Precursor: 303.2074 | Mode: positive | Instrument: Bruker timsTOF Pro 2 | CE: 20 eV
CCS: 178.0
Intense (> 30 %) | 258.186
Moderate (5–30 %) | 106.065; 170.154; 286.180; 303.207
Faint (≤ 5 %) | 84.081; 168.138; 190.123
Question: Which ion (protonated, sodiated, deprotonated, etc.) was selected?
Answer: [M+H]+
Question: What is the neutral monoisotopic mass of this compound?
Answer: 302.1994
Question: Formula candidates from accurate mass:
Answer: C18H26N2O2 (+2.3 ppm), C17H31ClO2 (-3.8 ppm), C11H23FN8O (+7.4 ppm), C13H24F2N6 (-9.7 ppm); 11 CHNOPSFCl formulas within 10 ppm
Question: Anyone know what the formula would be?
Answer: C18H26N2O2
Question: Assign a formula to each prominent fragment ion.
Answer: 286.180 C18H24NO2+; 258.186 C17H24NO+; 190.123 C12H16NO+; 170.154 C10H20NO+; 168.138 C10H18NO+; 106.065 C7H8N+
Question: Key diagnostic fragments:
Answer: 84.081 = tetrahydropyridinium (piperidine type)
Question: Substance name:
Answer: 2-amino-1-[4-(cyclopentyloxy)piperidin-1-yl]-2-phenylethan-1-one
Question: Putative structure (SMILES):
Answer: N1(C(=O)C(N)c2ccccc2)CCC(OC2CCCC2)CC1
